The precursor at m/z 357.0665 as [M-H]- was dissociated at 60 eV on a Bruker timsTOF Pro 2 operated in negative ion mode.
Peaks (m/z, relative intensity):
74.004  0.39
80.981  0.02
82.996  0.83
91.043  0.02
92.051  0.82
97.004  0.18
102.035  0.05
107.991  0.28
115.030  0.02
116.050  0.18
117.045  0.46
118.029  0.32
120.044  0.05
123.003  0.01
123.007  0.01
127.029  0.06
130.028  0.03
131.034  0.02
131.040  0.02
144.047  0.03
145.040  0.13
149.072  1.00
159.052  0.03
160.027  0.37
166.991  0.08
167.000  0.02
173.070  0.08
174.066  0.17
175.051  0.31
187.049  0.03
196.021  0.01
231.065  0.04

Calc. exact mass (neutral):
358.0736
What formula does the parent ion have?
C16H13N4O4S-
Annotate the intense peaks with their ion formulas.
149.072 C8H9N2O-, 92.051 C6H6N-, 82.996 C4H3S-
Deduce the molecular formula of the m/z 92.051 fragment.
C6H6N-
The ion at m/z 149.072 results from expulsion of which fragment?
C8H4N2O3S
Which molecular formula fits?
C16H14N4O4S
Sum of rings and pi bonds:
12
Please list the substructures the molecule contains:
amide; benzene ring; thiophene
SMILES:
CNC(=O)c1cccc(NC(=O)Cn2nc(-c3cccs3)oc2=O)c1
Name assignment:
N-methyl-3-{2-[2-oxo-5-(thiophen-2-yl)-2,3-dihydro-1,3,4-oxadiazol-3-yl]acetamido}benzamide
